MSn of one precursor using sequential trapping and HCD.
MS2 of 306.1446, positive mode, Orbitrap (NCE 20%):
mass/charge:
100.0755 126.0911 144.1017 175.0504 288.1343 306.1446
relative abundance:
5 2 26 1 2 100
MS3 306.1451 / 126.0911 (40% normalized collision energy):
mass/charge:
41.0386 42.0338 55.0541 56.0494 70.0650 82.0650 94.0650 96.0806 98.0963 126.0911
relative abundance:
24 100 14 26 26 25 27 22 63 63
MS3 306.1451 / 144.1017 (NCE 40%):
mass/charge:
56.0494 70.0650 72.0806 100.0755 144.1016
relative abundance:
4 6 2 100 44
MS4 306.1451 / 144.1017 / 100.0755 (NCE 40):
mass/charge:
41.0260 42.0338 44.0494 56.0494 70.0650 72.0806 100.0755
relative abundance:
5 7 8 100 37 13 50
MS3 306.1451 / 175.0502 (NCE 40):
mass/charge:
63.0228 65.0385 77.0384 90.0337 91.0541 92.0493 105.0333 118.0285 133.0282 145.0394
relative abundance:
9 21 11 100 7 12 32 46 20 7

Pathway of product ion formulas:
C15H20N3O4+, minus C8H8N2O3 gives C7H12NO+
C15H20N3O4+, minus C8H6N2O2 gives C7H14NO2+, minus C2H4O gives C5H10NO+
C15H20N3O4+, minus C6H13NO2 gives C9H7N2O2+
{"adduct": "[M+H]+", "formula": "C15H19N3O4", "smiles": "OC(COc1ccc(-c2nnco2)cc1)CN1CCOCC1"}
